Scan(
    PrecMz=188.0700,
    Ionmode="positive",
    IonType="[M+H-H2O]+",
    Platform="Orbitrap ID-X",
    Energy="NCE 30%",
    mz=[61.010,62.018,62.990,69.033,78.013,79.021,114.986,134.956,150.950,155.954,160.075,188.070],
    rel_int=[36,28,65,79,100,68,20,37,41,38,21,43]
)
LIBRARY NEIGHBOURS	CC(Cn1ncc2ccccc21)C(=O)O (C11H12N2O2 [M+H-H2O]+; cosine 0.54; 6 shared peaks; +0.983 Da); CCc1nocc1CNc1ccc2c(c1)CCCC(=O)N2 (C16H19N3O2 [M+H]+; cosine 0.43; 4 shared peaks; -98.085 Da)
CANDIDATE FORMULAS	C6H12ClN5O (+1.2 ppm), C9H13F2NS (-1.9 ppm), C5H12N5O2P (+2.1 ppm), C11H11NO3 (-3.0 ppm); 5 CHNOPSFCl formulas within 5 ppm
FORMULA	C11H11NO3
GROUPS	carboxylic acid; amide; benzene ring
SMILES	O=C(O)c1cccc(NC(=O)C2CC2)c1
NAME	3-[(cyclopropylcarbonyl)amino]benzoic acid
